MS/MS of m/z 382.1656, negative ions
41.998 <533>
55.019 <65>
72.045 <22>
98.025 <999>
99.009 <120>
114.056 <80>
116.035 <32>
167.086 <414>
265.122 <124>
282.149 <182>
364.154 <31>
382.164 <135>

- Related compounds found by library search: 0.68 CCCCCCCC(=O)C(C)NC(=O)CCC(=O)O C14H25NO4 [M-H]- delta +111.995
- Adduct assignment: [M-H]-
- Neutral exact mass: 383.1733
- Proposed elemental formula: C22H25NO5
- Assign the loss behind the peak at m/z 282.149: C4H4O3
- Chemical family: Benzene and substituted derivatives / Biphenyls and derivatives
- Enter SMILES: CC(CC(Cc1ccc(-c2ccccc2)cc1)NC(=O)CCC(=O)O)C(=O)O
- What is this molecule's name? Sacubitrilat
- MS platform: Orbitrap ID-X, MSn scans merged into one pseudo-MS2
- Energy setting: merged NCE 20/30/40/60
